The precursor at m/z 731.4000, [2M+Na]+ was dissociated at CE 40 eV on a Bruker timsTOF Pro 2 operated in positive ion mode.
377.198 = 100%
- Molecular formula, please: C20H26N4O2
- Calculated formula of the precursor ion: C40H52N8NaO4+
- Ring/double-bond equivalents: 10
